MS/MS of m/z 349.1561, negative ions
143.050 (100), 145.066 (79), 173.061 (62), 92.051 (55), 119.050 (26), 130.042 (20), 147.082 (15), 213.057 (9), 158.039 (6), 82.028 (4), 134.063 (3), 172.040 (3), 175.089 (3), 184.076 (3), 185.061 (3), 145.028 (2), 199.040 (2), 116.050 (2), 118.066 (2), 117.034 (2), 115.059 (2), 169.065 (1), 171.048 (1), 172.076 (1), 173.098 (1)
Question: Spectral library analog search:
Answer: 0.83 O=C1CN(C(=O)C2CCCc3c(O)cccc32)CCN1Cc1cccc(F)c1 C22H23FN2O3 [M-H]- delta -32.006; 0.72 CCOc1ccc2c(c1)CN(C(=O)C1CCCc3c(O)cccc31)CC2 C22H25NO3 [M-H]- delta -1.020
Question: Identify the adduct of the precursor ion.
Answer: [M-H]-
Question: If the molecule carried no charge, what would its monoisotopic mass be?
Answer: 350.1630
Question: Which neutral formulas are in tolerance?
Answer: C21H22N2O3 (+1.0 ppm), C14H27N2O6P (+7.7 ppm), C18H32Cl2S (+9.1 ppm); 56 CHNOPSFCl formulas within 10 ppm
Question: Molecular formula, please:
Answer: C21H22N2O3
Question: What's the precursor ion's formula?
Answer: C21H21N2O3-
Question: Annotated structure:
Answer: O=C(C1CCCc2c(O)cccc21)N1CCN(c2ccccc2)C(=O)C1
Question: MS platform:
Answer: Bruker timsTOF Pro 2
Question: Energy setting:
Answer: 60 eV
Question: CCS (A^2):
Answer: 187.1
